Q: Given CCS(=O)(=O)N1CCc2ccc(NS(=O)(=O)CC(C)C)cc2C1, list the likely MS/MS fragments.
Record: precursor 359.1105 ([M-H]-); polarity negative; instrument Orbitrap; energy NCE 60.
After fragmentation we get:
359.1097 (0.03) "C15H23N2O4S2-", 265.1006 (0.69) "C13H17N2O2S-", 239.0859 (0.16) "C11H15N2O2S-", 238.0773 (1.00) "C11H14N2O2S-", 237.0693 (0.06) "C11H13N2O2S-", 209.0381 (0.04) "C9H9N2O2S-", 182.0273 (0.04) "C8H8NO2S-", 145.0764 (0.08) "C9H9N2-", 144.0686 (0.07) "C9H8N2-", 121.0322 (0.07) "C4H9O2S-", 118.0655 (0.06) "C8H8N-", 117.0578 (0.04) "C8H7N-", 116.0500 (0.03) "C8H6N-", 93.0009 (0.75) "C2H5O2S-", 87.0445 (0.03), 63.9619 (0.21) "O2S-"
